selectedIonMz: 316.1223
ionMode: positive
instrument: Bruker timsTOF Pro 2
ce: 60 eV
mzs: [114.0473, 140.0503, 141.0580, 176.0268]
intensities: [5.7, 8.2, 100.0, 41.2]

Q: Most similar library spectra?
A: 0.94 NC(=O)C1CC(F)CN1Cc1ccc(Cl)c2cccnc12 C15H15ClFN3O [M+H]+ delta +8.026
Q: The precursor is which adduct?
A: [M+H]+
Q: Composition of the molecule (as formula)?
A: C17H18ClN3O
Q: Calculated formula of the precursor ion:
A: C17H19ClN3O+
Q: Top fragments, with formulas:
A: 176.0268 C10H7ClN+; 141.0580 C10H7N+; 140.0503 C10H6N+
Q: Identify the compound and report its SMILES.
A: O=C1NCC2C1CCCN2Cc1c(Cl)ccc2cccnc12
